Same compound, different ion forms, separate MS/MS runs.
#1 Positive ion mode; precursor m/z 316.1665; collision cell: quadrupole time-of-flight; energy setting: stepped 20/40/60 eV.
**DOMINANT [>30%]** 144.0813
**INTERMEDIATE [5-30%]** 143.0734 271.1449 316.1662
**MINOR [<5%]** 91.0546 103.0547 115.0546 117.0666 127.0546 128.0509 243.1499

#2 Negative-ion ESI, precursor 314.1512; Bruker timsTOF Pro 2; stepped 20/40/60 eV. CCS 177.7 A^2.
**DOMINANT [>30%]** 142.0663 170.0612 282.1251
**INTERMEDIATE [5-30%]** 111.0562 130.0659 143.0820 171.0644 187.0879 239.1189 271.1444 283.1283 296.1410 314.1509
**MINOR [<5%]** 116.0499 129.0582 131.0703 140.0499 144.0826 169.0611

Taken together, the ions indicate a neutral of 315.1592 from 316.1665 as [M+H]+, 315.1585 from 314.1512 as [M-H]-.
Composition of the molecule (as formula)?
C17H21N3O3
Assign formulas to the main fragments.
from the [M-H]- precursor, 282.1251 C16H16N3O2-, 170.0612 C11H8NO-, 143.0820 C6H11N2O2-, 142.0663 C10H8N-, 130.0659 C9H8N-
Proposed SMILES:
COC1CC(C(N)=O)N(C(=O)Cn2c(C)cc3ccccc32)C1
